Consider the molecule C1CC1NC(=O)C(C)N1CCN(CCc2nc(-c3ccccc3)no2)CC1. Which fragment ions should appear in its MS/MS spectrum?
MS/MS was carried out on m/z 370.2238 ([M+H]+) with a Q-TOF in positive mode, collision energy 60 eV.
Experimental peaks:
Weak [below 5%]: [110.084, 77.039, 68.050, 111.091, 96.080, 94.065]
Medium [5-30%]: [82.066, 97.076, 83.061, 113.108, 70.066, 145.040, 84.081]
Strong [above 30% of base peak]: [98.084, 125.108]
CCS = 188.4
